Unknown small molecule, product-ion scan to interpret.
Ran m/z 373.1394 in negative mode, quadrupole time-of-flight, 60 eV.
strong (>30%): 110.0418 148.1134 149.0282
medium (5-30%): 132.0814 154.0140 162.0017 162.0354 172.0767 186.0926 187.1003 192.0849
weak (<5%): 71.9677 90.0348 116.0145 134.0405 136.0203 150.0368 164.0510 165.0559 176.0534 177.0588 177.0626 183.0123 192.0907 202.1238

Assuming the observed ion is [M-H]-, M is 373.1394 + 1.0073 = 374.1467 Da.
Elemental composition C20H23FN2O2S (+0.7 ppm, RDBE 10), picked from 103 formulas within 10 ppm.
So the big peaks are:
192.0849 C11H14NS-, loss of C9H8FNO2
176.0534 C10H10NS-, loss of C10H12FNO2
172.0767 C11H10NO-, loss of C9H12FNOS
162.0017 C8H4NOS-, loss of C12H18FNO
154.0140 C7H5FNS-, loss of C13H17NO2
148.1134 C10H14N-, loss of C10H8FNO2S
136.0203 C7H3FNO-, loss of C13H19NOS
132.0814 C9H10N-, loss of C11H12FNO2S
110.0418 C6H5FN-, loss of C14H17NO2S
Proposed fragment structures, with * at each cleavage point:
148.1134 *Nc1ccc(C(C)(C)C)cc1
136.0203 *C(=O)Nc1ccc(F)cc1
110.0418 *Nc1ccc(F)cc1
Solution: N-(4-tert-butylphenyl)-2-({[(4-fluorophenyl)carbamoyl]methyl}sulfanyl)acetamide (C20H23FN2O2S), SMILES CC(C)(C)c1ccc(NC(=O)CSCC(=O)Nc2ccc(F)cc2)cc1.
